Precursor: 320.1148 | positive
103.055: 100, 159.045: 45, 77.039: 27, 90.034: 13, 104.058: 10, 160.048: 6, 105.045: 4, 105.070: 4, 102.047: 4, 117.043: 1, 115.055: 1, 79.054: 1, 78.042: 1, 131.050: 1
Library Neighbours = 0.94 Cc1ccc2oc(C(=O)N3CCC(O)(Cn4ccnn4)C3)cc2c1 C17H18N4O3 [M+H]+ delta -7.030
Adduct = [M+H]+
Neutral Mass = 319.1069
Formula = C17H13N5O2
Rdbe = 14
Name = 7-methyl-N-[3-(1H-1,2,3,4-tetrazol-5-yl)phenyl]-1-benzofuran-2-carboxamide
Smiles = Cc1cccc2cc(C(=O)Nc3cccc(-c4nnn[nH]4)c3)oc12
Instrument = Bruker timsTOF Pro 2
Collision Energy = 60 eV
Ccs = 181.7
